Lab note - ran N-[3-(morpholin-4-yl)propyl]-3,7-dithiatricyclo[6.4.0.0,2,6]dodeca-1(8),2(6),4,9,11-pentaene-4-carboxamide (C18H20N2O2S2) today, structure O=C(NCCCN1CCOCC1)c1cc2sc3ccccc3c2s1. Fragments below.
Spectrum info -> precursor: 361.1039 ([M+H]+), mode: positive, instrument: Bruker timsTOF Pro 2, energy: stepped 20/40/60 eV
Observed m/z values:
145.0111 5
188.9836 39 C10H5S2+
216.9784 100 C11H5OS2+
274.0363 38 C14H12NOS2+
276.0332 5
361.1046 52 C18H21N2O2S2+
